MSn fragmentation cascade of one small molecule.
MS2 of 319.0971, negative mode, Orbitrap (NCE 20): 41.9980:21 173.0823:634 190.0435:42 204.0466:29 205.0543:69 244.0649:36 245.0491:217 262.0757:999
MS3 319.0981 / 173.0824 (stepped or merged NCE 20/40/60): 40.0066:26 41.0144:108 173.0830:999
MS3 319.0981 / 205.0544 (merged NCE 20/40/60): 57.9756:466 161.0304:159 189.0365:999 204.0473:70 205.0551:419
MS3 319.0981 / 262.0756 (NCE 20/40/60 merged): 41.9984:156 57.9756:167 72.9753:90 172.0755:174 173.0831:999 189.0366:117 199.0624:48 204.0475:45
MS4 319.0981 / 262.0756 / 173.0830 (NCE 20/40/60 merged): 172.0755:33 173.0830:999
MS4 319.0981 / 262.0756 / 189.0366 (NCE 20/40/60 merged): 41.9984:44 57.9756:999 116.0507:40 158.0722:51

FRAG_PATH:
C13H15N6O2S-, minus C4H6N2O2 gives C9H9N4S-
C13H15N6O2S-, minus C2H3NO gives C11H12N5OS-, minus C2H3NOS gives C9H9N4-
C13H15N6O2S-, minus C2H3NO gives C11H12N5OS-, minus C2H5N2O gives C9H7N3S-
Q: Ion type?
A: [M-H]-
Q: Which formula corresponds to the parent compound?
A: C13H16N6O2S
Q: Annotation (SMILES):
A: n1(N)c(SCC(=O)NC(=O)NC)nnc1-c1ccc(C)cc1
